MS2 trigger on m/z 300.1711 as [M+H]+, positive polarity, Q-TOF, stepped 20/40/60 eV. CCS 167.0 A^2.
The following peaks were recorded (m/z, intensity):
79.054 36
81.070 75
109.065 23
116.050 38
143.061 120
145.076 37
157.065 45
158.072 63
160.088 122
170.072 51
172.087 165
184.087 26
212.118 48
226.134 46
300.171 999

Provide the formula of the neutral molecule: C17H21N3O2
SMILES: COC(=O)CC1CCCCN1c1ncnc2cccc(C)c12
